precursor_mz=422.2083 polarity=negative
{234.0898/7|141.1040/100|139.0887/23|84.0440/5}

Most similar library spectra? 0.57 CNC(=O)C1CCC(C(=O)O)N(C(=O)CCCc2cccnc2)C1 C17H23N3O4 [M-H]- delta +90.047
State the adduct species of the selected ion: [M+HCOO]-
So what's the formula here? C23H27N3O2
Precursor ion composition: C24H28N3O4-
Report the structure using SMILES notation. CC(=O)NC1CCCN(C(=O)CN2CCc3c(-c4ccccc4)cccc32)C1
Instrument: Bruker timsTOF Pro 2
CE: 60 eV
Collision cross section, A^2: 207.5
